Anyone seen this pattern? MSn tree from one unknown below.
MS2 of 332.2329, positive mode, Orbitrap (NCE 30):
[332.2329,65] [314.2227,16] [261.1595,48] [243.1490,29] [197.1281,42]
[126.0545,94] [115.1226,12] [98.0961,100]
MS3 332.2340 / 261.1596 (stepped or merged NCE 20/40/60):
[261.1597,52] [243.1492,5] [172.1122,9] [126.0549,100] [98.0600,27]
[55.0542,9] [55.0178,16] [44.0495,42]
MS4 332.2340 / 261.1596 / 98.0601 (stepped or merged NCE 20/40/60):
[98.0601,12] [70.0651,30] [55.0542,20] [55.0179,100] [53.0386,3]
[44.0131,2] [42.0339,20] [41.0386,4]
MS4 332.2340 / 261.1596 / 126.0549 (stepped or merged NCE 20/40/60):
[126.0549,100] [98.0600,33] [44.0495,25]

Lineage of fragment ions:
C19H30N3O2+, minus C4H9N gives C15H21N2O2+, minus C10H13NO gives C5H8NO+
C19H30N3O2+, minus C4H9N gives C15H21N2O2+, minus C9H13N gives C6H8NO2+
adduct	[M+H]+
formula	C19H29N3O2
smiles	CC(C)c1ccc(NC(=O)CCC(=O)NCCN2CCCC2)cc1
name	N~1~-(4-isopropylphenyl)-N~4~-[2-(1-pyrrolidinyl)ethyl]succinamide
